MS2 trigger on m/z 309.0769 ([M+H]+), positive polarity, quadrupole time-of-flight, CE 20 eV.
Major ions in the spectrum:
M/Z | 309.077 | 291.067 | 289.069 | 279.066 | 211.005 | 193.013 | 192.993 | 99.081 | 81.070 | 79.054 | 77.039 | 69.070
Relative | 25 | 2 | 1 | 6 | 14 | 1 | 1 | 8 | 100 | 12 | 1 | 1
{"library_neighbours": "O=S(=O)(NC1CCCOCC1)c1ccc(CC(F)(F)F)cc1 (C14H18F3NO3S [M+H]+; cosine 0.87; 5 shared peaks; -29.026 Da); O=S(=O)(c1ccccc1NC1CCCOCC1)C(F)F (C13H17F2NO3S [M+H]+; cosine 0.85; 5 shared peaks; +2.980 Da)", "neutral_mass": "308.0694", "candidate_formulas": "C13H15F3O3S (+0.7 ppm), C14H8F4N4 (+3.6 ppm), C19H13FOS (+8.1 ppm), C12H21O3PS2 (+8.6 ppm); 71 CHNOPSFCl formulas within 10 ppm", "formula": "C13H15F3O3S", "smiles": "O=S(=O)(CC1CCCCO1)c1cccc(C(F)(F)F)c1"}
